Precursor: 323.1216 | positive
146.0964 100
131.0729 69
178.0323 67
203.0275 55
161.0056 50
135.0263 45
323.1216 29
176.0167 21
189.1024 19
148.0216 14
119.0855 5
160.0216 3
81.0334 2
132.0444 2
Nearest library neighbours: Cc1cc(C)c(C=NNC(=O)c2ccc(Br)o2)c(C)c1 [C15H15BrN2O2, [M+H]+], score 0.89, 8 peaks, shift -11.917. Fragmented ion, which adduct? [M+H]+. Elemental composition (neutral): C19H18N2OS. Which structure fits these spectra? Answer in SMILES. Cc1cc(C)c(C=NNC(=O)c2csc3ccccc23)c(C)c1. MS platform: Orbitrap ID-X. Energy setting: NCE 30%.
